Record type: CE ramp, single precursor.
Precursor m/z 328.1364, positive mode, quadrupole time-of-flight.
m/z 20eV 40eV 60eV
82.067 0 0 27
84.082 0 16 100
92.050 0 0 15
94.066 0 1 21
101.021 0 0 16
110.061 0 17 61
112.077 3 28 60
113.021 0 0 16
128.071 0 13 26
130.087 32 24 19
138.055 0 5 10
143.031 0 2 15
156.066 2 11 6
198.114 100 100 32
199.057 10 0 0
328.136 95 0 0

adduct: [M+H]+
formula: C16H19F2NO4
smiles: O=C(O)C1CCN(C(=O)CCCOc2ccc(F)cc2F)CC1
name: 1-[4-(2,4-difluorophenoxy)butanoyl]piperidine-4-carboxylic acid
